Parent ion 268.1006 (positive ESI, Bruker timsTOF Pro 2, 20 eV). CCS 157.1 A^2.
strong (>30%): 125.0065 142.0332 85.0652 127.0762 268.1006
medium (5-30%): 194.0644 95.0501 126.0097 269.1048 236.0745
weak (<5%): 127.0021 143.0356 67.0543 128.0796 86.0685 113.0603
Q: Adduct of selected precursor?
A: [M+H]+
Q: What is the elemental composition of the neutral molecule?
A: C13H17NO3S
Q: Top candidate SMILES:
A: COC(=O)CC(NC(=O)c1sccc1C)C1CC1
